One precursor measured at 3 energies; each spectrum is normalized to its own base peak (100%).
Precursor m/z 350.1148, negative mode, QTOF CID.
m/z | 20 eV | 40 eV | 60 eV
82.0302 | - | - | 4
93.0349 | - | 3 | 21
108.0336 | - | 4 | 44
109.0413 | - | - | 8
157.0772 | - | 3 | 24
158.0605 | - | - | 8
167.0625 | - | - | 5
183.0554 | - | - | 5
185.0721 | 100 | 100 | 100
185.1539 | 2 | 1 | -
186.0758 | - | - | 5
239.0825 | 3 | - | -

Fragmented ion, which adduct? [M-H]-. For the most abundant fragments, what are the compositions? 185.0721 C11H9N2O-, 157.0772 C10H9N2-, 108.0336 C5H4N2O-, 93.0349 C6H5O-. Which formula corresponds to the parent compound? C19H17N3O4. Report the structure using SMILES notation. N(C(=O)CCNC(=O)c1ccco1)c1cccnc1Oc1ccccc1.
